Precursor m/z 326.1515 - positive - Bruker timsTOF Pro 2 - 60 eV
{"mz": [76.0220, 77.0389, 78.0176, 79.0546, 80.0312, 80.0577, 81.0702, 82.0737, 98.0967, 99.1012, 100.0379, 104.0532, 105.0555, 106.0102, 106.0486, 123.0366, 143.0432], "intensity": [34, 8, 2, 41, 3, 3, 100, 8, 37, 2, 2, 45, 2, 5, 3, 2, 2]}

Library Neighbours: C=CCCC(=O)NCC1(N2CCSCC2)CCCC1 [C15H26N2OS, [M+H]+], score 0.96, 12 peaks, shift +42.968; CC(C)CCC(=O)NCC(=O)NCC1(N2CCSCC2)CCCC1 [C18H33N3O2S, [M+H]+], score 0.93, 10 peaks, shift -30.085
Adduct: [M+H]+
Candidate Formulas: C16H24NO4P (-0.2 ppm), C13H22F3N3OS (+2.0 ppm), C13H25FNO5P (-3.7 ppm), C18H19N3O3 (+4.9 ppm), C10H18F3N7O2 (-9.8 ppm); 36 CHNOPSFCl formulas within 10 ppm
Formula: C13H22F3N3OS
Smiles: O=C(NCC(F)(F)F)NCC1(N2CCSCC2)CCCC1
Name: 1-{[1-(thiomorpholin-4-yl)cyclopentyl]methyl}-3-(2,2,2-trifluoroethyl)urea
